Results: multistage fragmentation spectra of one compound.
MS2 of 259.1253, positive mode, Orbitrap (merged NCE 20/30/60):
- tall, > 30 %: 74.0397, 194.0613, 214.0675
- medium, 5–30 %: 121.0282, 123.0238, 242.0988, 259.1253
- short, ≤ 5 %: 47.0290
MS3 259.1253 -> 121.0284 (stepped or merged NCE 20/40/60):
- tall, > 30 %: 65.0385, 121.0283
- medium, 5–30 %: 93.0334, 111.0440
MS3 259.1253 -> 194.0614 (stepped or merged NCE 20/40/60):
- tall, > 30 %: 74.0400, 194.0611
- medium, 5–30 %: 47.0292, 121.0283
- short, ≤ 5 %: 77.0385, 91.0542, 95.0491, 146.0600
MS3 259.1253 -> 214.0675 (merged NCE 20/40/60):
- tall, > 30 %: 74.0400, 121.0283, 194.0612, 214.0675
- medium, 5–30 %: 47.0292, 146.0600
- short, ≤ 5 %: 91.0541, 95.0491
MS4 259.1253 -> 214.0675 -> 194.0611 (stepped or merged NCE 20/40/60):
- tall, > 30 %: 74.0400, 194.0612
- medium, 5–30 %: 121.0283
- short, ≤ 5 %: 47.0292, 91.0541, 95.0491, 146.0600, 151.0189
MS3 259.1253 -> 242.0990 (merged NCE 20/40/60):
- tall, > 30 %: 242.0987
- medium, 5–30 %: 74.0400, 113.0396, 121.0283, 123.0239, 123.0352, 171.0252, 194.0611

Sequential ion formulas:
C12H17F2N2O2+ -(C5H12F2N2)-> C7H5O2+
C12H17F2N2O2+ -(C2H8FN)-> C10H9FNO2+
C12H17F2N2O2+ -(C2H7N)-> C10H10F2NO2+ -(FH)-> C10H9FNO2+
C12H17F2N2O2+ -(H3N)-> C12H14F2NO2+
Q: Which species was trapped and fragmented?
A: [M+H]+
Q: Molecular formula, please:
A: C12H16F2N2O2
Q: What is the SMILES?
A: CCNCCNC(=O)c1ccccc1OC(F)F
